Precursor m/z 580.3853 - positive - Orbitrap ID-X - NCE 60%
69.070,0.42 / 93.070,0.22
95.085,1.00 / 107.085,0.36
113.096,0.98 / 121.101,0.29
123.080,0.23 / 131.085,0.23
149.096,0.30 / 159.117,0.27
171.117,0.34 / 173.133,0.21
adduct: [M+NH4]+
neutral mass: 562.3506
candidate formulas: C31H54ClF2O2P (-0.6 ppm), C32H50O8 (+1.6 ppm), C26H51N4O7P (+3.4 ppm); 96 CHNOPSFCl formulas within 5 ppm
formula: C32H50O8
np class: Terpenoids / Triterpenoids / Cucurbitane triterpenoids
smiles: CC(=O)OC(C)(C)CCC(=O)C(C)(O)C1C(O)CC2(C)C3CC=C4C(CC(O)C(O)C4(C)C)C3(C)C(=O)CC12C
name: Cucurbitacin IIa
reported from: Hemsleya pengxianensis, Hemsleya graciliflora, Hemsleya chinensis
